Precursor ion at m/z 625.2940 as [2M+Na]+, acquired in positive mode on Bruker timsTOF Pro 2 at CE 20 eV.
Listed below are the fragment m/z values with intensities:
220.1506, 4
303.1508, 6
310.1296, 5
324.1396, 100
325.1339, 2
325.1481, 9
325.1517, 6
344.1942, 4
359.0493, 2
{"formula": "C15H19N5O2"}
